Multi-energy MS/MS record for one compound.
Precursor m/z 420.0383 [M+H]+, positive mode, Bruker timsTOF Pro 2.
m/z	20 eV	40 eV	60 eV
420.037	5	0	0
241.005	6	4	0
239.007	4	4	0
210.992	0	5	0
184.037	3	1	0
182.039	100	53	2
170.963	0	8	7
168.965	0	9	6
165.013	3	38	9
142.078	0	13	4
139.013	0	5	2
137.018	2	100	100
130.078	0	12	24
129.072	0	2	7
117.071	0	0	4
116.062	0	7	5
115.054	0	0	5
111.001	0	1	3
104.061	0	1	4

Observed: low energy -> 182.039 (C7H8N3OS+) base peak; high energy -> 137.018 (C6H5N2S+) base peak.
{"formula": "C18H18BrN3O2S", "smiles": "O=C(Cc1cn2ccsc2n1)NC1(c2cccc(Br)c2)CCOCC1"}
